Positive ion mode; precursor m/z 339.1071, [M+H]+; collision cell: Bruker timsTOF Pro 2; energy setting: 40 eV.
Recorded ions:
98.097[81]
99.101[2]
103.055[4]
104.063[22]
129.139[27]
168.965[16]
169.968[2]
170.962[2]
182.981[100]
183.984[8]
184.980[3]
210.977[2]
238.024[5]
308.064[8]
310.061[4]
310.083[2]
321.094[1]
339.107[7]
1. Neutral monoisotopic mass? 338.0994
2. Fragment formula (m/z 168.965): C7H6Br+
3. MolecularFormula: C16H23BrN2O
4. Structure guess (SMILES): CNCC1CCCN(C(=O)CCc2ccccc2Br)C1
